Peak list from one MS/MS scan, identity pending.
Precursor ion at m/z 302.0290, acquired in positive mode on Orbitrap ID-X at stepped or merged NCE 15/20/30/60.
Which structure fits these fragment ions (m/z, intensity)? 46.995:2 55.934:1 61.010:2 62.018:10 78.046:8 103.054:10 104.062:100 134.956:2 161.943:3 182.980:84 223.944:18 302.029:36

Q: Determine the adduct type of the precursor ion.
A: [M+H]+
Q: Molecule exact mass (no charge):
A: 301.0215
Q: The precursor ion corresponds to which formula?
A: C14H13BrN3+
Q: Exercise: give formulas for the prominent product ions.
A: 182.980 C8H8Br+; 104.062 C8H8+; 103.054 C8H7+; 78.046 C6H6+
Q: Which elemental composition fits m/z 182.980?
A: C8H8Br+
Q: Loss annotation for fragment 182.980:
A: C6H5N3
Q: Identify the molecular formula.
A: C14H12BrN3
Q: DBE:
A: 10
Q: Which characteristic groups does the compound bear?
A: nitrile; benzene ring; pyridine; aryl bromide
Q: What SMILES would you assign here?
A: c1cc(CCNc2ncccc2C#N)ccc1Br
